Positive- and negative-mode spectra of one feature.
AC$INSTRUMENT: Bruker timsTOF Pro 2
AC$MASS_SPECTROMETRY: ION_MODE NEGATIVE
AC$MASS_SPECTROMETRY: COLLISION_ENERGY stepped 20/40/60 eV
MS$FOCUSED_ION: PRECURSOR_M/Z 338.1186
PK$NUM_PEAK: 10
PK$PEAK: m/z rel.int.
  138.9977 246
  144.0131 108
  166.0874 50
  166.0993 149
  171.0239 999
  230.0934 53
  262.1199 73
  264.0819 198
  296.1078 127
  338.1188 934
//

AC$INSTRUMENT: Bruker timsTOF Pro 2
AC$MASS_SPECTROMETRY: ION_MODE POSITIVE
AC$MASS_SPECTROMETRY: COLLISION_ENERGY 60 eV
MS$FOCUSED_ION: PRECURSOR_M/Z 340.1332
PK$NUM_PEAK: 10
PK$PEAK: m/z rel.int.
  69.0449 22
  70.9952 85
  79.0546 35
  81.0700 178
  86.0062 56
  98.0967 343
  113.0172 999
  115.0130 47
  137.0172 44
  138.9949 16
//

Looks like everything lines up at 339.1259 from 338.1186 as [M-H]-, 339.1259 from 340.1332 as [M+H]+ neutral.
{"formula": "C15H21N3O4S", "fragments": "from the [M-H]- precursor, 296.1078 C13H18N3O3S-, 264.0819 C12H14N3O2S-, 166.0874 C9H12NO2-, 144.0131 C5H6NO2S-, 138.9977 C5H3N2OS-", "name": "methyl 2-[2-(2-cyclopentyl-2-acetamidoacetamido)-1,3-thiazol-4-yl]acetate", "smiles": "COC(=O)Cc1csc(NC(=O)C(NC(C)=O)C2CCCC2)n1"}
